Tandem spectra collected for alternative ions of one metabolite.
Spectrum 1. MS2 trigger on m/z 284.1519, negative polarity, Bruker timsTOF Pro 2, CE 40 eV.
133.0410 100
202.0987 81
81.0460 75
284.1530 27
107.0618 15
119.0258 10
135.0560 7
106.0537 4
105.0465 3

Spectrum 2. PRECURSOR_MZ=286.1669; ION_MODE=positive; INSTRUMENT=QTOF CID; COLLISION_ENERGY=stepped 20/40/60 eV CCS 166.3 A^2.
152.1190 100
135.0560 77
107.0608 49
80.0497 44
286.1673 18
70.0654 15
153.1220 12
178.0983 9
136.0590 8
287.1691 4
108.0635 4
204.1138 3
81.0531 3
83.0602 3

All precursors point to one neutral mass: 285.1592 from 284.1519 as [M-H]-; 285.1596 from 286.1669 as [M+H]+.
Q: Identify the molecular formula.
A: C15H19N5O
Q: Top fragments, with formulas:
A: from the [M+H]+ precursor, 152.1190 C8H14N3+; 135.0560 C7H7N2O+; 107.0608 C6H7N2+; 80.0497 C5H6N+; 70.0654 C4H8N+
Q: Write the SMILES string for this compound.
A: Cc1cnn(C2CCN(C(=O)c3c[nH]nc3C3CC3)C2)c1
